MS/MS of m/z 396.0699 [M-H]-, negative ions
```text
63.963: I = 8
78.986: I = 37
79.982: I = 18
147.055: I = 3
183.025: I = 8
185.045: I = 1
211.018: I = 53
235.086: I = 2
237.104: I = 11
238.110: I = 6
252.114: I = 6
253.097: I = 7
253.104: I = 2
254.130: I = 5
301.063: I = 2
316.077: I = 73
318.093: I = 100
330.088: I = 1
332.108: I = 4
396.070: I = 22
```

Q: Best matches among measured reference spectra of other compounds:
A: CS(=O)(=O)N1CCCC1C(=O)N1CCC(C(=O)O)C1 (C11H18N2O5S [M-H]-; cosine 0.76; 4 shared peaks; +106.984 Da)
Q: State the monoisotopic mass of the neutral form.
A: 397.0766
Q: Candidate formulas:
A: C16H19N3O5S2 (+1.4 ppm), C12H18ClF5N3O2P (+6.7 ppm), C11H23ClF2N3O4PS (-8.0 ppm), C13H21ClN3O7P (-8.5 ppm); 191 CHNOPSFCl formulas within 10 ppm
Q: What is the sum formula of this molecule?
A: C16H19N3O5S2
Q: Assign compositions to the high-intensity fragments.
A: 318.093 C15H16N3O3S-; 316.077 C15H14N3O3S-; 211.018 C8H7N2O3S-
Q: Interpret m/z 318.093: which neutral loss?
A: CH2O2S
Q: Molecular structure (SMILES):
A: Cc1ccc(C(=O)Nc2ccc(C)c(S(N)(=O)=O)c2)cc1NS(C)(=O)=O
Q: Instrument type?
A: Bruker timsTOF Pro 2
Q: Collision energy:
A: 40 eV
Q: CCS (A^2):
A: 180.4
